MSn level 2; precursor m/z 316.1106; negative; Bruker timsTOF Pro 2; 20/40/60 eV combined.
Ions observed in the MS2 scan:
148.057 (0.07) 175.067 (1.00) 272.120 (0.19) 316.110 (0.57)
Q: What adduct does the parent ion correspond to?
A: [M-H]-
Q: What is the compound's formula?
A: C16H16FN3O3
Q: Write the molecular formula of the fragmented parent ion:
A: C16H15FN3O3-
Q: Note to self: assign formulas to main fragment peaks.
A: 272.120 C15H15FN3O-, 175.067 C10H8FN2-
Q: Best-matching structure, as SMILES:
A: Cc1cn(-c2ccc(F)cc2)nc1C(=O)NC(C(=O)O)C1CC1
Q: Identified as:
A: 2-cyclopropyl-2-{[1-(4-fluorophenyl)-4-methyl-1H-pyrazol-3-yl]formamido}acetic acid
